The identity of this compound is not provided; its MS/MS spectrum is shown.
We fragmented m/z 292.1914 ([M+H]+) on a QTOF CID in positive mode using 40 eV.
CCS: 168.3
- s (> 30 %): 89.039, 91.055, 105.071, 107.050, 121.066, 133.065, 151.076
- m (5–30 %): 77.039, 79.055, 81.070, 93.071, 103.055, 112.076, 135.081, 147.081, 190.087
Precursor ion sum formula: C17H26NO3+
Formula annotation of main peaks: 121.066 C8H9O+, 107.050 C7H7O+, 89.039 C7H5+
Give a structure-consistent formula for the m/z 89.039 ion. C7H5+
Fragment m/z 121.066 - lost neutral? C9H17NO2
Can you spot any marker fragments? 91.055 = benzyl/tropylium; 77.039 = phenyl
Which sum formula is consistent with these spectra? C17H25NO3
Assigned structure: CC(Oc1cccc(CO)c1)C(=O)N1CC(C)(C)C1(C)C
